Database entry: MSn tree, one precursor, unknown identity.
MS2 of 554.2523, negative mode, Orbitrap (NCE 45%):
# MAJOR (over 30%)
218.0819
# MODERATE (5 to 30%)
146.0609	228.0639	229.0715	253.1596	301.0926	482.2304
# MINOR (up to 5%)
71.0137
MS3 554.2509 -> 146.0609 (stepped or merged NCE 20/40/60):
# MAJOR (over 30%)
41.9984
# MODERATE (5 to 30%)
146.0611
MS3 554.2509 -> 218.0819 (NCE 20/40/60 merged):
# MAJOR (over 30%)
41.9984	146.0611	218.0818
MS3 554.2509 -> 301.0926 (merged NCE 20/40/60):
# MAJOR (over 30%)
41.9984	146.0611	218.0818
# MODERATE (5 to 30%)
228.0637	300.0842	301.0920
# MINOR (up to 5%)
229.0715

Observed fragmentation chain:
C32H35F3NO4- -(C23H27F3O3)-> C9H8NO-
C32H35F3NO4- -(C20H23F3O)-> C12H12NO3-
C32H35F3NO4- -(C18H21O)-> C14H14F3NO3-
Adduct: [M-H]-
Formula: C32H36F3NO4
Smiles: Cc1cc(OC(CCC(F)(F)F)c2ccc(C(=O)NCCC(=O)O)cc2)cc(C)c1-c1ccc(C(C)(C)C)cc1
Name: Adomeglivant
